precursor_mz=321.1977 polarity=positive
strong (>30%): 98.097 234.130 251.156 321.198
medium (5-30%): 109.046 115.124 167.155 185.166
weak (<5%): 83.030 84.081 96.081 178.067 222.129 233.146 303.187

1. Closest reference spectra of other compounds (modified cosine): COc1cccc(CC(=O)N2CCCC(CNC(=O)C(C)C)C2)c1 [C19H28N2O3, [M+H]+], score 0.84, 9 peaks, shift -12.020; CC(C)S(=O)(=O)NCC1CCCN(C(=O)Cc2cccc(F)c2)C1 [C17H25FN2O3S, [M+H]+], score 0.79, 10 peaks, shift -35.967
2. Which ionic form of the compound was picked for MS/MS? [M+H]+
3. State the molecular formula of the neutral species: C18H25FN2O2
4. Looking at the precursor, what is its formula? C18H26FN2O2+
5. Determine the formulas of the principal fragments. 251.156 C14H20FN2O+, 234.130 C14H17FNO+, 185.166 C10H21N2O+, 109.046 C7H6F+, 98.097 C6H12N+
6. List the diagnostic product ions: 109.046 = fluorobenzyl; 84.081 = tetrahydropyridinium (piperidine type)
7. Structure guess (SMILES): CC(C)C(=O)NCC1CCCN(C(=O)Cc2cccc(F)c2)C1
8. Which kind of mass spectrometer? Bruker timsTOF Pro 2
9. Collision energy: 20/40/60 eV combined
10. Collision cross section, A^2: 175.0
